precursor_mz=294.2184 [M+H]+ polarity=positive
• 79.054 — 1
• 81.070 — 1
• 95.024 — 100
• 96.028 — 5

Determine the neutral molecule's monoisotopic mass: 293.2103
Deduce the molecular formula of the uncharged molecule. C16H27N3O2
Which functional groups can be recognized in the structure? amide, pyrazole
Can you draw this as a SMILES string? CC(C)n1nccc1C(=O)NCC1CCOC1C(C)(C)C
Instrument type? Bruker timsTOF Pro 2
Energy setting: 60 eV
CCS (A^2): 177.6
